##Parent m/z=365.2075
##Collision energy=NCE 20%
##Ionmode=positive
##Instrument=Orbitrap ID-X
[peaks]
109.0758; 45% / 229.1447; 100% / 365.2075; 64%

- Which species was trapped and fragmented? [M+H]+
- What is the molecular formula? C20H24N6O
- Which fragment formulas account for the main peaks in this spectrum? 229.1447 C13H17N4+; 109.0758 C6H9N2+
- Rings/DBs: 12
- Does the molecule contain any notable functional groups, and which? amide; benzene ring; piperidine; imidazole
- Proposed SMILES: CC(C)(C(=O)N1CCC(c2nc(-c3ccccc3)n[nH]2)CC1)c1cnc[nH]1
